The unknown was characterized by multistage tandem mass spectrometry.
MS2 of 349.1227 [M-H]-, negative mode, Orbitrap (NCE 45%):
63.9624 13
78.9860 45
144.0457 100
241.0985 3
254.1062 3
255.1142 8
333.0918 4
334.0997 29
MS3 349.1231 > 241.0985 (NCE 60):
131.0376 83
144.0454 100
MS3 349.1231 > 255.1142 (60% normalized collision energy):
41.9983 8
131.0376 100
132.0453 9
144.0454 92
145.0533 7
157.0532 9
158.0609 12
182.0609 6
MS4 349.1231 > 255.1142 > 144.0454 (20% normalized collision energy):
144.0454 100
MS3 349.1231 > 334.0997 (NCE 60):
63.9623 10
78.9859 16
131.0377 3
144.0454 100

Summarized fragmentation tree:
C17H21N2O4S- -(C3H8O2S)-> C14H13N2O2-
C17H21N2O4S- -(C2H6O2S)-> C15H15N2O2- -(C6H9NO)-> C9H6NO-
C17H21N2O4S- -(CH3)-> C16H18N2O4S-
Question: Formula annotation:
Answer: C17H22N2O4S
Question: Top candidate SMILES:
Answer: COc1ccc2[nH]cc(CC(=O)N3CCC(CS(C)(=O)=O)C3)c2c1
